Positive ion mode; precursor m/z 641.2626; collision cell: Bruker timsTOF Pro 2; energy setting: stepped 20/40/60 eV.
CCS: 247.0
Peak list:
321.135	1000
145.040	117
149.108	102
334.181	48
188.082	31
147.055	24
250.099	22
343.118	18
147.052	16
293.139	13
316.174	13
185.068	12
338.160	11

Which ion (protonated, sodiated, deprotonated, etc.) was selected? [2M+H]+. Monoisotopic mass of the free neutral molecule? 320.1273. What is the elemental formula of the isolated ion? C36H33N8O4+. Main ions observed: 321.135 C18H17N4O2+, 188.082 C10H10N3O+, 149.108 C9H13N2+, 145.040 C8H5N2O+. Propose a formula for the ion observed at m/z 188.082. C10H10N3O+. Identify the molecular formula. C18H16N4O2. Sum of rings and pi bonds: 13. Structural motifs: amide, lactam, benzene ring, pyridine, piperazine. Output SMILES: O=C1NCCN(C(=O)c2c[nH]c3ncccc23)C1c1ccccc1.
